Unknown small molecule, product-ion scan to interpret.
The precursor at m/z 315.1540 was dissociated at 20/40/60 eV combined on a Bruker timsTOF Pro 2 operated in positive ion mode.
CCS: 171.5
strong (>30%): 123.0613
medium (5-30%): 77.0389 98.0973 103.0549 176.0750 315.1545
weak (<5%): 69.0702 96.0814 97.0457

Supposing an [M+H]+ ion, M works out to 315.1540 - 1.0073 = 314.1467 Da.
Within 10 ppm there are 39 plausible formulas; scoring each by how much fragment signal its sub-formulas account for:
C13H17F3N6 +0.1 ppm, 100%
C15H23FN2O2S +0.9 ppm, 100%
C15H20F2N2O3 +8.0 ppm, 100%
The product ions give C15H23FN2O2S and C13H17F3N6 the same support; formula: C15H23FN2O2S (+0.9 ppm, RDBE 5).
Taking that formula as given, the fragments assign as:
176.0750 C7H14NO2S+, loss of C8H10FN
123.0613 C8H8F+, loss of C7H16N2O2S
98.0973 C6H12N+, loss of C9H12FNO2S
77.0389 C6H5+, loss of C9H19FN2O2S; phenyl
Which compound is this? N-[(3-fluoro-4-methylphenyl)methyl]-1-methanesulfonyl-3-methylpiperidin-4-amine, C15H23FN2O2S, SMILES Cc1ccc(CNC2CCN(S(C)(=O)=O)CC2C)cc1F.
